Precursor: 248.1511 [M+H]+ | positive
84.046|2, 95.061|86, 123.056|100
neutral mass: 247.1433
formula: C12H17N5O
fragments: 123.056 C6H7N2O+, 95.061 C5H7N2+
groups: amide, pyrazole
smiles: Cc1c(C(=O)N(C)Cc2cnn(C)c2)cnn1C
instrument: Bruker timsTOF Pro 2
collision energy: 40 eV
